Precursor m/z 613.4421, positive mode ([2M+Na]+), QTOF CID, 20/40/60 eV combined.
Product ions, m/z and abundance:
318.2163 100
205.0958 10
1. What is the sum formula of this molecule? C16H29N3O2
2. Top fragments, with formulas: 318.2163 C16H29N3NaO2+, 205.0958 C9H14N2NaO2+
3. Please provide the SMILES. CC1CC(C)CN(C(=O)NCCC(=O)N2CCCCC2)C1
4. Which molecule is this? 3,5-dimethyl-N-[3-oxo-3-(piperidin-1-yl)propyl]piperidine-1-carboxamide
